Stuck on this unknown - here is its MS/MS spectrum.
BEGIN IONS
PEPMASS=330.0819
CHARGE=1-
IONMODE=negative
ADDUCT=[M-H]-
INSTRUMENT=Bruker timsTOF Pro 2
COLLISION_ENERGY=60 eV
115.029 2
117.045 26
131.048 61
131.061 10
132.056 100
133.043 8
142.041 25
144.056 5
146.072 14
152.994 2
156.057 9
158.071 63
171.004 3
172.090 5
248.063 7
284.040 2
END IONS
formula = C17H15ClFN3O
smiles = Fc1ccc(C2CN(c3nc4ccccc4[nH]3)CCO2)cc1Cl
